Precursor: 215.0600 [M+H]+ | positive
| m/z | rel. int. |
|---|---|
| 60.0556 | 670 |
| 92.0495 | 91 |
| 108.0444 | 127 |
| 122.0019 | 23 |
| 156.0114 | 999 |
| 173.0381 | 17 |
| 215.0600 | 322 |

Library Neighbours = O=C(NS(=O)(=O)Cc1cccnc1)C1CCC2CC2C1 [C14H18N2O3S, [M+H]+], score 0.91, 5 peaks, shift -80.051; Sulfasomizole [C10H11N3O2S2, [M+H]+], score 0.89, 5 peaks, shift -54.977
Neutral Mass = 214.0524
Formula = C7H10N4O2S
Class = Benzenesulfonamides
Smiles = NC(N)=NS(=O)(=O)c1ccc(N)cc1
Name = sulfaguanidine
Instrument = Orbitrap ID-X
Collision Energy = NCE 20
